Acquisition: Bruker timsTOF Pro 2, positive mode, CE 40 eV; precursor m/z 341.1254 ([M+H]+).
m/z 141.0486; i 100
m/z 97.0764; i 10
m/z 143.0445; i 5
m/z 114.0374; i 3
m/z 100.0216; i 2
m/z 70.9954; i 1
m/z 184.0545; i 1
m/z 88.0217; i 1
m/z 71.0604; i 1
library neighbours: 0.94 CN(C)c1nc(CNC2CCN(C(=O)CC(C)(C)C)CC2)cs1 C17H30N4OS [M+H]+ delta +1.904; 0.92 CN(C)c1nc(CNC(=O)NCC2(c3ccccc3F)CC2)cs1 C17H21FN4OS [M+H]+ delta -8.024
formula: C15H18F2N4OS
smiles: CN(C)c1nc(CNC(=O)NCCc2c(F)cccc2F)cs1
